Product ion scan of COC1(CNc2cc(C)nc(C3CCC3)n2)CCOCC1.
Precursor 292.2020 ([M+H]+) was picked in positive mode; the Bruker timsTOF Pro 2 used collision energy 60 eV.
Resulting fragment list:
{"mz_array": [77.0392, 79.0548, 83.0609, 93.0576, 97.0652, 108.0812, 117.0586, 119.0608, 120.0692, 132.0795, 136.0873, 148.0881, 149.0982, 174.1027, 176.1187, 186.1035, 202.1343, 204.1137, 232.1443], "intensity_array": [10, 8, 15, 9, 15, 8, 12, 40, 28, 12, 100, 32, 19, 9, 10, 12, 59, 25, 15]}
CCS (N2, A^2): 178.7
